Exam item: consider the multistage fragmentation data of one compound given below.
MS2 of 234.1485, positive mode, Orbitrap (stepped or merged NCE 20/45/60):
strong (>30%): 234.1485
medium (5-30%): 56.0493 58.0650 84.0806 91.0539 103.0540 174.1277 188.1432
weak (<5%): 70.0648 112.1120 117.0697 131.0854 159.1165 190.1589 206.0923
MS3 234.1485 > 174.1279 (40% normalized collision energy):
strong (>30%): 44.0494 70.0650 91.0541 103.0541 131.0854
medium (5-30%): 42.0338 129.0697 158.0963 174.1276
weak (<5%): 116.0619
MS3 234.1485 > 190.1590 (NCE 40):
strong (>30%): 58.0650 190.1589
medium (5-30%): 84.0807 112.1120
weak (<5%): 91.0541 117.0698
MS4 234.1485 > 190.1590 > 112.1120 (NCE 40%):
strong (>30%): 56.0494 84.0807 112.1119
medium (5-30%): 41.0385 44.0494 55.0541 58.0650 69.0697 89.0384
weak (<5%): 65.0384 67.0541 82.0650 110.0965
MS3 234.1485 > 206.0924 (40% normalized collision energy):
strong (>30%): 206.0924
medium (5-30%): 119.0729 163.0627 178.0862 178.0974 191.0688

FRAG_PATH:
C14H20NO2+ -(C2H4O2)-> C12H16N+
C14H20NO2+ -(CO2)-> C13H20N+ -(C6H6)-> C7H14N+
adduct: [M+H]+
formula: C14H19NO2
smiles: C(C)N1CCC(C(=O)O)(c2ccccc2)CC1
